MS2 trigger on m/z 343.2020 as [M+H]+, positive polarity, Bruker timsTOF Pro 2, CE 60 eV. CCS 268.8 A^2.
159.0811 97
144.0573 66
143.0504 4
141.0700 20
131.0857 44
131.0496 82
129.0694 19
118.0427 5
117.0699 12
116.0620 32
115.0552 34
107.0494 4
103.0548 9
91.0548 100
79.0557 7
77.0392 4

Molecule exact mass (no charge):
342.1943
State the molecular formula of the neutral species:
C20H26N2O3
Please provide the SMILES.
Cc1c(C(C)NC(=O)NC2CCCC3OCCC23)oc2ccccc12
